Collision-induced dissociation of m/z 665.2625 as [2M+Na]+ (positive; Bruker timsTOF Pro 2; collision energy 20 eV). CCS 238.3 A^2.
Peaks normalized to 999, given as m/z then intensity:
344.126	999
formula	C20H19NO3
fragments	344.126 C20H19NNaO3+
